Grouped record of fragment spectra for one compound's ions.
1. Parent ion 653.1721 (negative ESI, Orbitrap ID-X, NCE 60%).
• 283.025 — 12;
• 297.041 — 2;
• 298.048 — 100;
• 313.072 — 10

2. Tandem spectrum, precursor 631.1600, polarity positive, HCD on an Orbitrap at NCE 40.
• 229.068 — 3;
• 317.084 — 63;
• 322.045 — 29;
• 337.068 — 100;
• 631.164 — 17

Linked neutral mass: 608.1739 from 653.1721 as [M+HCOO]-, 608.1708 from 631.1600 as [M+Na]+
FORMULA	C28H32O15
FRAGMENTS	from the [M+Na]+ precursor, 337.068 C17H14NaO6+; 322.045 C16H11NaO6+; 317.084 C11H18NaO9+
CLASS	Isoflavonoids
SMILES	COc1ccc(-c2coc3cc(OC4OC(COC5OCC(O)C(O)C5O)C(O)C(O)C4O)c(OC)c(O)c3c2=O)cc1
NAME	Kakkalide
MAIN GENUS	Pueraria
